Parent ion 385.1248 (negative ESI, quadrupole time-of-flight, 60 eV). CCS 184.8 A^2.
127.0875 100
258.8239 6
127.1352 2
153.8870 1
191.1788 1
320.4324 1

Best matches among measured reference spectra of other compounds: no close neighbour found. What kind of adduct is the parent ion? [M+HCOO]-. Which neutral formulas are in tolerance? C13H22F2N2O4S (-0.7 ppm), C16H21FN2O3S (+2.7 ppm), C13H25O8P (-6.2 ppm), C18H22ClFO3 (+7.2 ppm), C16H24ClF3S (+7.8 ppm); 68 CHNOPSFCl formulas within 10 ppm. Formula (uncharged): C16H21FN2O3S. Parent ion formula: C17H22FN2O5S-. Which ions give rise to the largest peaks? 127.0875 C6H11N2O-. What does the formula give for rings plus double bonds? 7. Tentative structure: COc1ccc(F)cc1CSCC(=O)N1CCCCC1C(N)=O. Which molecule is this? 1-(2-{[(5-fluoro-2-methoxyphenyl)methyl]sulfanyl}acetyl)piperidine-2-carboxamide.
